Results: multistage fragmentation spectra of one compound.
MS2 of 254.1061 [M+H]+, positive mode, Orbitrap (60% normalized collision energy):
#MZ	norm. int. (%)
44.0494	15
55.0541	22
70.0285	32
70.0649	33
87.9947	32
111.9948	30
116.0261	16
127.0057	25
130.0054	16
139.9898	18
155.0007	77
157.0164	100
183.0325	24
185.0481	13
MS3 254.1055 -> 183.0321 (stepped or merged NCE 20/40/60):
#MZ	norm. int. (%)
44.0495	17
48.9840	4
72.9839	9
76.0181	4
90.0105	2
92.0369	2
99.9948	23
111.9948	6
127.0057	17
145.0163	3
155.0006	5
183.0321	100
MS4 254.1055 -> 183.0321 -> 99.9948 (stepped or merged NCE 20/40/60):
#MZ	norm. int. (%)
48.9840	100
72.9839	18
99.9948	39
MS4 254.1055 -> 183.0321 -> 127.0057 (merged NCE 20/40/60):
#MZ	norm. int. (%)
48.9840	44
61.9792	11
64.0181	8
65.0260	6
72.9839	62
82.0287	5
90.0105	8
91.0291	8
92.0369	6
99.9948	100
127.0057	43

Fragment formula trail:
C12H17ClN3O+ -(C4H9N)-> C8H8ClN2O+ -(C3H4O)-> C5H4ClN2+
1. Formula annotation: C12H16ClN3O
2. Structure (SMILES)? CCNc1ncc(C(=O)N2CCCC2)cc1Cl
